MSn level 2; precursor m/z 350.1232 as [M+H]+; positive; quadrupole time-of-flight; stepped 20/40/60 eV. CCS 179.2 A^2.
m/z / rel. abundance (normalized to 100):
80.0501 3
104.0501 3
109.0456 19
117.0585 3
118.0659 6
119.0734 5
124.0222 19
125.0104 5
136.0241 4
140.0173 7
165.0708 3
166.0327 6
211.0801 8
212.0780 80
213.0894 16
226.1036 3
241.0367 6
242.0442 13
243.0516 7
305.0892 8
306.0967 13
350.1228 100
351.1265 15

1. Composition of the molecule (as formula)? C18H20FNO3S
2. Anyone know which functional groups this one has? aniline nitrogen; benzene ring; morpholine; aryl fluoride
3. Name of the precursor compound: 4-[2-(ethanesulfonyl)phenyl]-2-(3-fluorophenyl)morpholine
4. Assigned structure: CCS(=O)(=O)c1ccccc1N1CCOC(c2cccc(F)c2)C1
